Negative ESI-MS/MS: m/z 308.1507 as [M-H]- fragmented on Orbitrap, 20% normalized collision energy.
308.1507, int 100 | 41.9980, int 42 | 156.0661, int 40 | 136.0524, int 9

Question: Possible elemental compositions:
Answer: C9H23N7O3S (-1.1 ppm), C16H23NO5 (+1.1 ppm), C13H24FNO6 (-2.6 ppm); 11 CHNOPSFCl formulas within 5 ppm
Question: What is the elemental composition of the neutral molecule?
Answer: C16H23NO5
Question: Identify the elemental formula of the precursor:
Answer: C16H22NO5-
Question: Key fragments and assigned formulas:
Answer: 156.0661 C7H10NO3-; 136.0524 C8H8O2-; 41.9980 CNO-
Question: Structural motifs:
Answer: amide; alcohol; methoxy; benzene ring
Question: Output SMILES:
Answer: c1(OC)ccc(CC(=O)NCC2(O)CCOCC2)cc1OC
